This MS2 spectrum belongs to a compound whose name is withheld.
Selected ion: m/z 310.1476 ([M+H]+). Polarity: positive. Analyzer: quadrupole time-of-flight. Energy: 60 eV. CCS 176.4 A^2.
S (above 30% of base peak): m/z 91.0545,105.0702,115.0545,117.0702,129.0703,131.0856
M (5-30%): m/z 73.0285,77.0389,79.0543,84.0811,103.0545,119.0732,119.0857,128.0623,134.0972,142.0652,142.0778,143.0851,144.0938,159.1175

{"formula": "C16H23NO3S", "smiles": "c1(C)ccccc1C1CC(C)N(C(=O)CCS(C)(=O)=O)C1", "name": "3-methanesulfonyl-1-[2-methyl-4-(2-methylphenyl)pyrrolidin-1-yl]propan-1-one"}
